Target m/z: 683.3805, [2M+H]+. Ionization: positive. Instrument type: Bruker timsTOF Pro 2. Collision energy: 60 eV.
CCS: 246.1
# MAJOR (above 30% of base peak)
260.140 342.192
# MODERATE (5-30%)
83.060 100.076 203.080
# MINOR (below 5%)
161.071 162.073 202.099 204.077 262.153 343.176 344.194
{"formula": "C18H23N5O2", "precursor_ion": "C36H47N10O4+", "fragments": "342.192 C18H24N5O2+, 260.140 C14H18N3O2+, 161.071 C9H9N2O+, 100.076 C5H10NO+, 83.060 C4H7N2+", "smiles": "Cc1[nH]c(=O)c(C#N)c(C)c1CCC(=O)NCCCn1ccnc1C"}
